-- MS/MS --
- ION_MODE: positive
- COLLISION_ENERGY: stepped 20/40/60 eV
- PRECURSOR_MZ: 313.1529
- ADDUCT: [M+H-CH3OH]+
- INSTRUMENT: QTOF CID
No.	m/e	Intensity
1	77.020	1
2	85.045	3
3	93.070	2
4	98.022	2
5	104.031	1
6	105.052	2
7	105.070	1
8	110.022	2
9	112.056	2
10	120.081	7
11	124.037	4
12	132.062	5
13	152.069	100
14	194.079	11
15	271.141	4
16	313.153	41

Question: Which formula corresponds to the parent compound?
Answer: C17H23F3N2O2
Question: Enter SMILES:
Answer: COCc1ccc(CNC2CCC(C(F)(F)F)N(C(C)=O)C2)cc1
